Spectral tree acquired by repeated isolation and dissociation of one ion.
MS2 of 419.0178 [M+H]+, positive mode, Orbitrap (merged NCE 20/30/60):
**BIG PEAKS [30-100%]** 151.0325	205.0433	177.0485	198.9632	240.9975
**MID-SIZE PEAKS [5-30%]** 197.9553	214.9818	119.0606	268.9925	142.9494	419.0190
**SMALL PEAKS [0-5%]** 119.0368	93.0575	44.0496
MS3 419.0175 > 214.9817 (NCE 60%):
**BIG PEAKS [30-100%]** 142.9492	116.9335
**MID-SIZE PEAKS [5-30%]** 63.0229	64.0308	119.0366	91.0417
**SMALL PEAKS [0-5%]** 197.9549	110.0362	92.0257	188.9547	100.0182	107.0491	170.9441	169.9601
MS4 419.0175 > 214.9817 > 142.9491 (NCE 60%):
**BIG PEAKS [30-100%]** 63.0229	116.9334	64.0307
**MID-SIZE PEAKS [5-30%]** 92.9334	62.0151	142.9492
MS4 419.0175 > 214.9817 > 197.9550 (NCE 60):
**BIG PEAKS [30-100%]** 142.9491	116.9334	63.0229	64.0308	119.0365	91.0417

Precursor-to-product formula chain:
C17H16BrN4O2S+ -(C10H8N2OS)-> C7H8BrN2O+ -(C2H4N2O)-> C5H4Br+
C17H16BrN4O2S+ -(C10H8N2OS)-> C7H8BrN2O+ -(H3N)-> C7H5BrNO+
1. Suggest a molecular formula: C17H15BrN4O2S
2. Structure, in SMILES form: c1(Br)ccc(O)c(C=NNC(=O)C(C)Sc2nc3ccccc3[nH]2)c1
3. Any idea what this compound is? KH7
